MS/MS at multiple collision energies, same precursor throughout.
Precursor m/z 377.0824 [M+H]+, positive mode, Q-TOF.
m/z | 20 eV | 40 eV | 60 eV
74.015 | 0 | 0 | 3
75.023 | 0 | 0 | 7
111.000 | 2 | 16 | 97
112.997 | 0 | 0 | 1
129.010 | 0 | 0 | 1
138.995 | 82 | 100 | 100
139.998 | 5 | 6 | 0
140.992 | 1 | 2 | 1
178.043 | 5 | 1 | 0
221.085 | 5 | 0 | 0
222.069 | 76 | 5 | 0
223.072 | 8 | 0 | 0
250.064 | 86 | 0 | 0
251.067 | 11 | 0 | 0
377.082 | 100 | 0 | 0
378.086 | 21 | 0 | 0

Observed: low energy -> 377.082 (C19H19Cl2N2O2+) base peak; high energy -> 138.995 (C7H4ClO+) base peak.
formula: C19H18Cl2N2O2
smiles: c1(NC(=O)C2CCN(C(=O)c3ccc(Cl)cc3)CC2)ccc(Cl)cc1
